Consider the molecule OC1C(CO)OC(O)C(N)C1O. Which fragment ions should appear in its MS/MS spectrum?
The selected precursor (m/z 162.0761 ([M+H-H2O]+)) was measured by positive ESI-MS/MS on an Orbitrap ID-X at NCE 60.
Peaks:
96.0439[9] = C5H6NO+
72.0440[24] = C3H6NO+
70.0647[3] = C4H8N+
69.0331[4] = C4H5O+
68.0491[3] = C4H6N+
60.0441[4] = C2H6NO+
56.0492[6] = C3H6N+
53.0383[4] = C4H5+
45.0333[2] = C2H5O+
44.0493[100] = C2H6N+
43.0176[3] = C2H3O+
42.0336[5] = C2H4N+
